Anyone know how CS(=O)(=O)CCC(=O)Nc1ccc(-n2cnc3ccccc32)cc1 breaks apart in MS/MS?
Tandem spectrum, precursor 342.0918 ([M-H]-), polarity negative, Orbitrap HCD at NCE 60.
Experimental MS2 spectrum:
- 60.975 / 57
- 63.962 / 1000
- 69.034 / 29
- 78.986 / 968
- 132.996 / 70
- 208.088 / 68
